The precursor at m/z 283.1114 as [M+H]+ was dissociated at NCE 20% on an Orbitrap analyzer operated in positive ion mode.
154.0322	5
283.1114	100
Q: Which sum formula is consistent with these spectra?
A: C13H18N2O3S
Q: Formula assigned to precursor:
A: C13H19N2O3S+
Q: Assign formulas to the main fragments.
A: 154.0322 C7H8NOS+
Q: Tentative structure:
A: CCc1nc(C)c(C(=O)N2CCC(C)(C(=O)O)C2)s1
